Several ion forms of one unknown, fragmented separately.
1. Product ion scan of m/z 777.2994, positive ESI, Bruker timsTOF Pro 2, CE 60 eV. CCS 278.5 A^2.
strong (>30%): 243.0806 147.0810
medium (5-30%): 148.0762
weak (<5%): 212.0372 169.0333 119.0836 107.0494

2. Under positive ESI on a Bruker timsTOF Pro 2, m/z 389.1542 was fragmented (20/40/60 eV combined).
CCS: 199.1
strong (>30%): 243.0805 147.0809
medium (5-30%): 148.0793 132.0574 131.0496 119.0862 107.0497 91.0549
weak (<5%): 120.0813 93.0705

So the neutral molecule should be 388.1461 from 777.2994 as [2M+H]+, 388.1469 from 389.1542 as [M+H]+.
1. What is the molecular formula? C20H24N2O4S
2. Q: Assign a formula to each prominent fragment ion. from the [2M+H]+ precursor, 212.0372 C9H10NO3S+, 148.0762 C9H10NO+, 147.0810 C10H11O+
3. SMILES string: CNS(=O)(=O)c1cc(C(=O)NC2CCCc3c(O)cccc32)cc(C)c1C
